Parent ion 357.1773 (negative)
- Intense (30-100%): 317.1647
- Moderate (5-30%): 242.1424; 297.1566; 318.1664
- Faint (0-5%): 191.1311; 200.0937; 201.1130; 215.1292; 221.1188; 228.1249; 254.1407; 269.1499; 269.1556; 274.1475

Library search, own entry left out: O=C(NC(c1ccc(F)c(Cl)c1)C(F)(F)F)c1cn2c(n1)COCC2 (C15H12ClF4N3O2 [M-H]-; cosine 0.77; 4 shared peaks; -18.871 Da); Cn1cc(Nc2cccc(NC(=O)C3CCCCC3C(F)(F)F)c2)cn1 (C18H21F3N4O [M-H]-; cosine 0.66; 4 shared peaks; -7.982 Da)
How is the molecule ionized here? [M-H]-
Identify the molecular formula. C14H21F3N8
Detected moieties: tertiary amine, piperidine, trifluoromethyl
Structure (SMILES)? CC(C)c1nc(C2CCCCN2Cc2nnnn2CC(F)(F)F)n[nH]1
Which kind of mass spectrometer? Bruker timsTOF Pro 2
Which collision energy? 20 eV
Collision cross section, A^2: 176.7
